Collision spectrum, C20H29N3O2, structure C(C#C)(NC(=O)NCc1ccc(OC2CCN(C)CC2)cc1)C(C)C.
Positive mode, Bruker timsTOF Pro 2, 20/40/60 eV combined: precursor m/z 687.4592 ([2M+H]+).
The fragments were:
# mass/charge  RelativeIntensity %  Ion
98.097  11  C6H12N+
192.139  4  C12H18NO+
344.234  100  C20H30N3O2+
